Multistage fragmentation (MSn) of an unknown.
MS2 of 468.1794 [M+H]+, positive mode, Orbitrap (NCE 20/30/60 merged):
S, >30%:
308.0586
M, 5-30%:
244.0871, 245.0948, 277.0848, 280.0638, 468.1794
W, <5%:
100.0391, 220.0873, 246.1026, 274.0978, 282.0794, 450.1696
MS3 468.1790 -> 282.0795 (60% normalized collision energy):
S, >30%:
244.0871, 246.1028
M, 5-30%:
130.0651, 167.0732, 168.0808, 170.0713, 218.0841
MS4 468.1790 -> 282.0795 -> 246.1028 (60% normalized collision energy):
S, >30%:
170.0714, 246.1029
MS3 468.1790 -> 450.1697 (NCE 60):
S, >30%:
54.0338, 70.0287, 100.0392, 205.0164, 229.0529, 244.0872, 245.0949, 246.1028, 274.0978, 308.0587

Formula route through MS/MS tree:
C24H27ClN5O3+ -(C8H14N2O3)-> C16H13ClN3+ -(ClH)-> C16H12N3+
C24H27ClN5O3+ -(H2O)-> C24H25ClN5O2+
Question: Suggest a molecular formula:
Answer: C24H26ClN5O3
Question: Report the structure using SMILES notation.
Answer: O=C(CCCCCCNC(=O)c1cnc(N(c2ccccc2)c2ccccc2Cl)nc1)NO
Question: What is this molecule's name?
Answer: Citarinostat
